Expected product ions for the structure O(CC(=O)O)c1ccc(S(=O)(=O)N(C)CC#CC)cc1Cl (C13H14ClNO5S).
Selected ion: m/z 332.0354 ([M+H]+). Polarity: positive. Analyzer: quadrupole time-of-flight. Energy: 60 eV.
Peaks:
<msms>
<peak mz="75.023" intensity="54"/>
<peak mz="77.038" intensity="30"/>
<peak mz="94.041" intensity="26"/>
<peak mz="99.000" intensity="40"/>
<peak mz="107.013" intensity="56"/>
<peak mz="108.984" intensity="46"/>
<peak mz="111.000" intensity="70"/>
<peak mz="114.995" intensity="98"/>
<peak mz="125.987" intensity="51"/>
<peak mz="140.974" intensity="29"/>
<peak mz="142.990" intensity="100"/>
</msms>
Ion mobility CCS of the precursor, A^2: 172.0
